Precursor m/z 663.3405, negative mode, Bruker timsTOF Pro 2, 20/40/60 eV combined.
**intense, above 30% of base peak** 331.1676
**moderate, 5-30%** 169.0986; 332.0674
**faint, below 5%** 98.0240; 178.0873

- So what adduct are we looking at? [2M-H]-
- Neutral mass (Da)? 332.1736
- MolecularFormula: C18H24N2O4
- Suggested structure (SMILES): CC(C)N1CC(C(=O)NCC(Cc2ccccc2)C(=O)O)CC1=O
